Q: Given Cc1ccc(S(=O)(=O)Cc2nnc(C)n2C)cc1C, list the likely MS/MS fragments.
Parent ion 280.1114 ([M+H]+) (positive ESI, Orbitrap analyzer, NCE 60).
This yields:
111.079: 100
42.034: 36
110.071: 8
56.049: 8
96.055: 5
126.066: 2
98.071: 2
